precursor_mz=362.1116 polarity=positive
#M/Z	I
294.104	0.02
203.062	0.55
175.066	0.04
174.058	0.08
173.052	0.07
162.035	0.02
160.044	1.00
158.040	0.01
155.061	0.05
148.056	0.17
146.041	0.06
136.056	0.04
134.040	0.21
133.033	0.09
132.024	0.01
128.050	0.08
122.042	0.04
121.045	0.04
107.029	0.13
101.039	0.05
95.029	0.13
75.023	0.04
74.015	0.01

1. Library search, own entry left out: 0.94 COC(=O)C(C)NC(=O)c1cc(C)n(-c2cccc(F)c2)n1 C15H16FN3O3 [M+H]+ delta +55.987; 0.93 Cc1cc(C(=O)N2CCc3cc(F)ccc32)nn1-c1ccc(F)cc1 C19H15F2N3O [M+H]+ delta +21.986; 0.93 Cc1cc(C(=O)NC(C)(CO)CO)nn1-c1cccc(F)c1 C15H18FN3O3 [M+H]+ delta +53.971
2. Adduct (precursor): [M+H]+
3. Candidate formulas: C18H14F3N3O2 (+1.4 ppm), C15H18ClF6N (+3.1 ppm), C14H21Cl2N5O2 (-8.0 ppm), C10H24ClN5O3S2 (+9.5 ppm); 103 CHNOPSFCl formulas within 10 ppm
4. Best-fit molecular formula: C18H14F3N3O2
5. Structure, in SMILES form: c1cc(F)cc(-n2nc(C(=O)Nc3ccc(OC(F)F)cc3)cc2C)c1
6. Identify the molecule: N-[4-(difluoromethoxy)phenyl]-1-(3-fluorophenyl)-5-methyl-1H-pyrazole-3-carboxamide
7. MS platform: Bruker timsTOF Pro 2
8. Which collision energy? 60 eV
9. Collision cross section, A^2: 188.6
